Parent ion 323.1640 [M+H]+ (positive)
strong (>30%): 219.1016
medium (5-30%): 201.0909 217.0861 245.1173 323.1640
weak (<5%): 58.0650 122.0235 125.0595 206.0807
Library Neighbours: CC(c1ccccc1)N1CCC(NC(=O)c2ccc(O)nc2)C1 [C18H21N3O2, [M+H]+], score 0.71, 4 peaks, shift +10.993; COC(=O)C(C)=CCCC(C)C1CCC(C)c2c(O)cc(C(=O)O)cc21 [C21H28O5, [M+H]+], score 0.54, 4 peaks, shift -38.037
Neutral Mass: 322.1569
Candidate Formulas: C13H23F5O3 (0.0 ppm), C21H22O3 (-0.5 ppm), C11H20F2N6O3 (+0.7 ppm), C16H23ClN4O (+2.1 ppm), C15H28Cl2N2O (-3.6 ppm); 19 CHNOPSFCl formulas within 5 ppm
Formula: C21H22O3
Smiles: O=C1CCCC2=C1C(CCc1ccccc1)C1=C(CCCC1=O)O2
Instrument: Orbitrap ID-X
Collision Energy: NCE 30%
